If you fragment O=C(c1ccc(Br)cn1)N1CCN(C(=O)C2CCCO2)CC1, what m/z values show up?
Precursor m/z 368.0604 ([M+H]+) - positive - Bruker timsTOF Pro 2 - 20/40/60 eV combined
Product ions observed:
m/z 368.0611, intensità 100 / m/z 270.0246, intensità 79 / m/z 226.9825, intensità 40 / m/z 155.9450, intensità 28 / m/z 183.9400, intensità 11 / m/z 182.9558, intensità 9 / m/z 350.0511, intensità 4
